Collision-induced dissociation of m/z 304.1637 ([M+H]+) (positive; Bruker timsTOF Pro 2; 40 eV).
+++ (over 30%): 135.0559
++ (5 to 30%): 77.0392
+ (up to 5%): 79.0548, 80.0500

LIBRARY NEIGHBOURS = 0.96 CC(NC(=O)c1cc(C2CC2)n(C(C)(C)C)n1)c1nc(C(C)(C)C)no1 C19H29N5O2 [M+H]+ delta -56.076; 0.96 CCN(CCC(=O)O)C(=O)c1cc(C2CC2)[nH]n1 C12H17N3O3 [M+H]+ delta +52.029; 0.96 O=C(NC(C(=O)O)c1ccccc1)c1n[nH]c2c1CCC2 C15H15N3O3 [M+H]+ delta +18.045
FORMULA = C14H20F3N3O
FRAGMENTS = 135.0559 C7H7N2O+
SMILES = CC(C)(C)CC(NC(=O)c1cc(C2CC2)[nH]n1)C(F)(F)F
